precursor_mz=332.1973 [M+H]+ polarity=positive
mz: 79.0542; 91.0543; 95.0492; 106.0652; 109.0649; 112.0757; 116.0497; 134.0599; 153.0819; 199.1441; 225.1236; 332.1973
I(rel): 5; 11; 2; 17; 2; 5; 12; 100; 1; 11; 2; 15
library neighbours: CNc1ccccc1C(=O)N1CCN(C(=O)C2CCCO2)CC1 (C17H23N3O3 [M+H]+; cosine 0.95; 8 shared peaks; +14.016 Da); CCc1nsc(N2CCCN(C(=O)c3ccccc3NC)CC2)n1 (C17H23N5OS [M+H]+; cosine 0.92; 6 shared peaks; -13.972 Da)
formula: C18H25N3O3
groups: amide, aniline nitrogen, benzene ring, piperidine, morpholine
smiles: CNc1ccccc1C(=O)N1CCC(C(=O)N2CCOCC2)CC1
instrument: Orbitrap ID-X
collision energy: NCE 20/30/60 merged
